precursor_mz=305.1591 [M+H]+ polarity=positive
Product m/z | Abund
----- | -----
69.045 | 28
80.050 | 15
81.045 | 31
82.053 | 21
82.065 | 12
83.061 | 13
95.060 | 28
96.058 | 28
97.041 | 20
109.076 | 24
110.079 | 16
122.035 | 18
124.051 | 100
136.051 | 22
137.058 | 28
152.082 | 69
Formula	C13H19F3N4O
Precursor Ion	C13H20F3N4O+
Fragments	152.082 C7H10N3O+; 124.051 C5H6N3O+; 81.045 C4H5N2+
Smiles	c1(NC(=O)NC(C)(C2CC2)C(F)(F)F)cn(C)nc1CC
Instrument	Bruker timsTOF Pro 2
Collision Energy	60 eV
Ccs	173.0
